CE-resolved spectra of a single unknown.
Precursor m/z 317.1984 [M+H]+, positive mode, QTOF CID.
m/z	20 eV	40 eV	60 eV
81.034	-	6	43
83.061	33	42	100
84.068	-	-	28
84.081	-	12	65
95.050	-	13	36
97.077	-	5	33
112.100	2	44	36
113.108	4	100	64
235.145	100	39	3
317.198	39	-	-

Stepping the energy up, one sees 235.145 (C13H19N2O2+) lose its lead to 83.061 (C4H7N2+).
1. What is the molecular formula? C17H24N4O2
2. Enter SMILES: CCN1CCN(C(=O)CCc2ccoc2)CC1c1nccn1C
